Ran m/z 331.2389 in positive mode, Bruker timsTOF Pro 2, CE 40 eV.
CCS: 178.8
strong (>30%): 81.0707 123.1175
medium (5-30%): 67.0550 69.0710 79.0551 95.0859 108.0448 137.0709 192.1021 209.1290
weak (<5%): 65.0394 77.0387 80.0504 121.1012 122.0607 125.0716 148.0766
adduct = [M+H]+
formula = C20H30N2O2
groups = secondary amine, pyridine
smiles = CC1(C)C2CCCC2C1NCc1ccncc1OCC1CCOC1
